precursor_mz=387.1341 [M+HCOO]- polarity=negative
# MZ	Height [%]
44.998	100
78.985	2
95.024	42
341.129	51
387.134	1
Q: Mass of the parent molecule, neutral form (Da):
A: 342.1362
Q: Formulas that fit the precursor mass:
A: C14H22N4O4S (-0.8 ppm), C14H28ClO5P (-1.1 ppm), C15H15FN8O (+1.8 ppm), C22H18N2O2 (-2.7 ppm); 33 CHNOPSFCl formulas within 5 ppm
Q: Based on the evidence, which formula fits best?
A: C14H22N4O4S
Q: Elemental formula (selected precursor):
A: C15H23N4O6S-
Q: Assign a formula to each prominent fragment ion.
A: 341.129 C14H21N4O4S-, 95.024 C4H3N2O-
Q: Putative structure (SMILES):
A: CN(CC(=O)NC1CCC(Oc2ncccn2)CC1)S(C)(=O)=O
Q: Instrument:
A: Orbitrap ID-X
Q: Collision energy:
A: NCE 15%
